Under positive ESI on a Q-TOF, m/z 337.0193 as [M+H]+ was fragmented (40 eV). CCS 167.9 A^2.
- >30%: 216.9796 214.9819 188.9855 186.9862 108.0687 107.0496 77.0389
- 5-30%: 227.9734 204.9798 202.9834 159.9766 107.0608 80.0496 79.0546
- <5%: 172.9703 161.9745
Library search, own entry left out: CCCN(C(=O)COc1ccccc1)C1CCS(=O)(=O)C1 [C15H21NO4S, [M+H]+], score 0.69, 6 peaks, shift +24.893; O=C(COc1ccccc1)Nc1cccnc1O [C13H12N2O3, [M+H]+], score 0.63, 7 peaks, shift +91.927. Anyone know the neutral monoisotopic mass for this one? 336.0110. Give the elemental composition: C14H13BrN2O3. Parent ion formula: C14H14BrN2O3+. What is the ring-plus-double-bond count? 9. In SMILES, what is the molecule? Cn1cc(Br)cc(NC(=O)COc2ccccc2)c1=O. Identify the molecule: N-(5-bromo-1-methyl-2-oxo-1,2-dihydropyridin-3-yl)-2-phenoxyacetamide.
